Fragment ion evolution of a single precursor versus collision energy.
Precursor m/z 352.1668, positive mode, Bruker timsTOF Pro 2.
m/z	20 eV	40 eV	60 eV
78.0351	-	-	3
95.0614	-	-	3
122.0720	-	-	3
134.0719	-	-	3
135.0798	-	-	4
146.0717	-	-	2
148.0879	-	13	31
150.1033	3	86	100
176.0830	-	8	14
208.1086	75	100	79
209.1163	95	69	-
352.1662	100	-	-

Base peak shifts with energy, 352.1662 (C20H22N3O3+) first, then 150.1033 (C8H12N3+) at the top of the ramp.
1. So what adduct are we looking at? [M+H]+
2. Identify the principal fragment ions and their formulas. 208.1086 C10H14N3O2+, 176.0830 C9H10N3O+, 150.1033 C8H12N3+, 148.0879 C8H10N3+
3. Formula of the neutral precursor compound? C20H21N3O3
4. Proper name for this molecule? methyl 3-[1-(naphthalen-2-yloxy)ethyl]-5H,6H,7H,8H-[1,2,4]triazolo[4,3-a]pyridine-6-carboxylate
5. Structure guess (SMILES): COC(=O)C1CCc2nnc(C(C)Oc3ccc4ccccc4c3)n2C1
